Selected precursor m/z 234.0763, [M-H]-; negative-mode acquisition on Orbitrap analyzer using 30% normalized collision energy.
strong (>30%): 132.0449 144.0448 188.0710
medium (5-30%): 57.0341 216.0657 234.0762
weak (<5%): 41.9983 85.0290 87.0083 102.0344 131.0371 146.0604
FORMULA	C12H13NO4
SMILES	CC(O)(CN1Cc2ccccc2C1=O)C(=O)O
